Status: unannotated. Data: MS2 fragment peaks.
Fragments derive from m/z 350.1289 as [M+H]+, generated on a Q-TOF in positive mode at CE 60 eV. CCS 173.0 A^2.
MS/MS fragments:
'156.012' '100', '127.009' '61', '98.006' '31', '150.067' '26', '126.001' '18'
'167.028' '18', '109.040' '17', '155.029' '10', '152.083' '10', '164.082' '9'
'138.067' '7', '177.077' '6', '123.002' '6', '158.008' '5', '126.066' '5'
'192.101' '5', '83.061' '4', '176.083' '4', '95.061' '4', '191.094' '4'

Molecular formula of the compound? C15H19N5O3S
What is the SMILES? COCc1nc(C(=O)N2CCN(c3nccc(OC)n3)CC2)cs1
